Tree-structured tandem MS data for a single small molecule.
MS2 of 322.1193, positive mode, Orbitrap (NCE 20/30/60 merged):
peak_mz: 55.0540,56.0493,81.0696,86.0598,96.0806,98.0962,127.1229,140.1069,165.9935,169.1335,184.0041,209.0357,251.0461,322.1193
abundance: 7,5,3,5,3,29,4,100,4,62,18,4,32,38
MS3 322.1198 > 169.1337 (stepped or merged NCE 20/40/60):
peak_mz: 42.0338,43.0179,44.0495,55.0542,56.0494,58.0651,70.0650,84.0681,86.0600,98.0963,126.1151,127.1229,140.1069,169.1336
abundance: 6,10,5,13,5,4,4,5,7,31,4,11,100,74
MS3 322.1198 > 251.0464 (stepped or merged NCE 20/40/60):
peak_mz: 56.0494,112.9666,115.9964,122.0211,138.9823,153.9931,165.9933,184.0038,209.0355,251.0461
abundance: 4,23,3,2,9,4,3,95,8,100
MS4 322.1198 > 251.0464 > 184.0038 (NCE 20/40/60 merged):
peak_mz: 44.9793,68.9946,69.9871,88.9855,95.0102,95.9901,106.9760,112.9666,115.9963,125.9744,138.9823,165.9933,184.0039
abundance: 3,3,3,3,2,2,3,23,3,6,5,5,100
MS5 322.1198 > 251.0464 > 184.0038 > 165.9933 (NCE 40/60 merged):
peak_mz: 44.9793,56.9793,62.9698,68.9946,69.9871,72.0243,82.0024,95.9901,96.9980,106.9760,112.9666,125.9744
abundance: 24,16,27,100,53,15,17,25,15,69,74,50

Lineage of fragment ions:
C13H19F3N3OS+ -(C4H2F3NS)-> C9H17N2O+
C13H19F3N3OS+ -(C4H9N)-> C9H10F3N2OS+
- Which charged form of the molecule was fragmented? [M+H]+
- Formula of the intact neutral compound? C13H18F3N3OS
- Deduced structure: CC(=O)N1CCN(Cc2ncc(C(F)(F)F)s2)C(C)(C)C1
